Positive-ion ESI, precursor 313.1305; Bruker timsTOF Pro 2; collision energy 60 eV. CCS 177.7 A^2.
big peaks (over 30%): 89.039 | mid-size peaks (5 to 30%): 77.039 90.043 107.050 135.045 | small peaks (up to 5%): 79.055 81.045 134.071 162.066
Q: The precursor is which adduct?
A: [M+H]+
Q: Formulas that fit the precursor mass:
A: C8H18ClFN8O2 (+2.2 ppm), C16H16N4O3 (+3.1 ppm), C14H18F2N4S (+3.8 ppm), C14H13FN8 (-4.8 ppm), C9H13FN10O2 (+8.1 ppm); 41 CHNOPSFCl formulas within 10 ppm
Q: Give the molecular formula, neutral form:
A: C16H16N4O3
Q: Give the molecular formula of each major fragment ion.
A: 135.045 C8H7O2+, 134.071 C7H8N3+, 107.050 C7H7O+, 89.039 C7H5+, 77.039 C6H5+
Q: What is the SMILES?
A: O=C(NCCc1nnc(-c2ccco2)[nH]1)c1cccc(CO)c1
